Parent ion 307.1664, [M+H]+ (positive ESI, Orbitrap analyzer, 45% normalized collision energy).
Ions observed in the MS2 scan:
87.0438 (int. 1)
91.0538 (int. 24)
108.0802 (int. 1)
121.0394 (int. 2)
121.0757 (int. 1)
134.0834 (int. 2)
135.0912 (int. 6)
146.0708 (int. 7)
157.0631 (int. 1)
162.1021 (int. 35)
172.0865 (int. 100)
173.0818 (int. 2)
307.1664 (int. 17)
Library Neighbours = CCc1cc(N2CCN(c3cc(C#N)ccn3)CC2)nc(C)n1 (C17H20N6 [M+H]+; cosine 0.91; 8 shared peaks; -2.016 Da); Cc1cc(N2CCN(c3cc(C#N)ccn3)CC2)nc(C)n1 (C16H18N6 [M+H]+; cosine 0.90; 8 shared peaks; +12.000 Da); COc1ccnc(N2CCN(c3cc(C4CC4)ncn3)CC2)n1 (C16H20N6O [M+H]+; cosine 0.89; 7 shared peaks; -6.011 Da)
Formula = C17H18N6
Smiles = N#Cc1ccnc(N2CCN(c3cc(C4CC4)ncn3)CC2)c1
